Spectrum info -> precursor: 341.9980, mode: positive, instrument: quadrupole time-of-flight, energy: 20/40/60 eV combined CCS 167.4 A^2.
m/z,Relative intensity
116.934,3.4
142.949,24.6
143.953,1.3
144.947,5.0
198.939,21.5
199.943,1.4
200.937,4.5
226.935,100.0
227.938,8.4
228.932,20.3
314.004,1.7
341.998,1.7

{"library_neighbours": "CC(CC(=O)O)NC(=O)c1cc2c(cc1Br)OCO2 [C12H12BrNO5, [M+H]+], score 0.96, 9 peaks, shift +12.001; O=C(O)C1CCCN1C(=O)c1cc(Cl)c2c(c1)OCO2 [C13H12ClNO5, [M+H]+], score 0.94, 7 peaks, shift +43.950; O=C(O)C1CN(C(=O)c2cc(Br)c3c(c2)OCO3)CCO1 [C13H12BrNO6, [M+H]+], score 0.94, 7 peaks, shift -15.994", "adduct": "[M+H]+", "neutral_mass": "340.9899", "formula": "C13H12BrNO5", "fragments": "226.935 C8H4BrO3+; 198.939 C7H4BrO2+; 142.949 C5H4Br+", "smiles": "CC1(NC(=O)c2cc(Br)c3c(c2)OCO3)CCOC1=O"}
